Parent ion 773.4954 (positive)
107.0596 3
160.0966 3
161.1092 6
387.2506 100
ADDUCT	[2M+H]+
FORMULA	C20H30N6O2
PRECURSOR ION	C40H61N12O4+
FRAGMENTS	387.2506 C20H31N6O2+; 161.1092 C10H13N2+; 107.0596 C6H7N2+
SMILES	O=C1NC2CN(C(=O)CN(C)C)CCC2N1C1CCN(c2ccccn2)CC1
NAME	5-[2-(dimethylamino)acetyl]-1-[1-(pyridin-2-yl)piperidin-4-yl]-octahydro-1H-imidazo[4,5-c]pyridin-2-one
INSTRUMENT	Bruker timsTOF Pro 2
COLLISION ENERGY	60 eV
CCS	277.3
